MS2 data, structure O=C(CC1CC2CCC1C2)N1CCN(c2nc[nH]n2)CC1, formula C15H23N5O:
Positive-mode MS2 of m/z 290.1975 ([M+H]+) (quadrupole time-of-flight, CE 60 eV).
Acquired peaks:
67.0551 : 15% [C5H7+], 79.0552 : 3% [C6H7+], 81.0705 : 5% [C6H9+], 85.0518 : 4% [C2H5N4+], 93.0702 : 2% [C7H9+], 95.0355 : 2% [C3H3N4+], 95.0859 : 20% [C7H11+], 97.0511 : 3% [C3H5N4+], 109.1017 : 8% [C8H13+], 111.0667 : 100% [C4H7N4+], 152.0934 : 4% [C6H10N5+], 154.1094 : 15% [C6H12N5+]
